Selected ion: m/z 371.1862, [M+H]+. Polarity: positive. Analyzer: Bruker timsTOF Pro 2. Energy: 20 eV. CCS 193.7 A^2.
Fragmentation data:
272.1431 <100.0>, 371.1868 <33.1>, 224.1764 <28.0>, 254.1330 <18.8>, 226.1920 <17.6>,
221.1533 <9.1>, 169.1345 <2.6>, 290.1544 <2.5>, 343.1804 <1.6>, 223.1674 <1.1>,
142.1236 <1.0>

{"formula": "C15H26N6O3S", "smiles": "Cn1nncc1S(=O)(=O)N1CCN(CC(=O)N2CCCCCC2)CC1"}
